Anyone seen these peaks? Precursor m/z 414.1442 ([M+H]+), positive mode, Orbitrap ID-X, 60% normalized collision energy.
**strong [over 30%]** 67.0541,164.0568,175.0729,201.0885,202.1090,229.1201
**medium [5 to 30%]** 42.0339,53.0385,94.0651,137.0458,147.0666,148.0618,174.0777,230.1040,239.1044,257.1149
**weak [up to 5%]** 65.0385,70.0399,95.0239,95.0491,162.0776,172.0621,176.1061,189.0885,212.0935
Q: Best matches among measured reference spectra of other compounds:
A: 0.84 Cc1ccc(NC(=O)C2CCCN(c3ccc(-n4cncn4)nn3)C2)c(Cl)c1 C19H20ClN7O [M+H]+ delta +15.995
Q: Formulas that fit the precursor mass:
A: C19H20ClN7O2 (+0.5 ppm), C18H24ClF4NO3 (-2.8 ppm), C10H26Cl2FN7O5 (+3.1 ppm), C11H24ClF4N7OS (-4.5 ppm); 83 CHNOPSFCl formulas within 5 ppm
Q: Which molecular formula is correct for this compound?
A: C19H20ClN7O2
Q: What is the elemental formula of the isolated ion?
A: C19H21ClN7O2+
Q: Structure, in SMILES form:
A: COc1ccc(Cl)cc1NC(=O)C1CCCN(c2cc(-n3cncn3)ncn2)C1
